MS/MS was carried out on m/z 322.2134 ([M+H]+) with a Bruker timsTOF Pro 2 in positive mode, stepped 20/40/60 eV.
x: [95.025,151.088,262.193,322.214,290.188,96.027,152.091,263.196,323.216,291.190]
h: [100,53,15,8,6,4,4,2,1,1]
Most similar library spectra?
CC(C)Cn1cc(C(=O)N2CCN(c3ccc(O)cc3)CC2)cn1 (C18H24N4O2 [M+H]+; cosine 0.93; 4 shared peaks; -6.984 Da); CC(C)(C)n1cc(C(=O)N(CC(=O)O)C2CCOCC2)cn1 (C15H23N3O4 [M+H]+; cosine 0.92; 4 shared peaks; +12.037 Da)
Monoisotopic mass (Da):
321.2052
Formulas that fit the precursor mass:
C14H28FN3O4 (-0.8 ppm), C17H27N3O3 (+2.7 ppm), C17H30ClF2N (+8.2 ppm); 15 CHNOPSFCl formulas within 10 ppm
From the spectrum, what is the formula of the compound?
C17H27N3O3
Top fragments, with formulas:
290.188 C16H24N3O2+, 262.193 C15H24N3O+, 151.088 C8H11N2O+, 95.025 C4H3N2O+
Name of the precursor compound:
methyl 1-(1-tert-butyl-1H-pyrazole-4-amido)-4-methylcyclohexane-1-carboxylate
Propose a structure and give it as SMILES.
COC(=O)C1(NC(=O)c2cnn(C(C)(C)C)c2)CCC(C)CC1
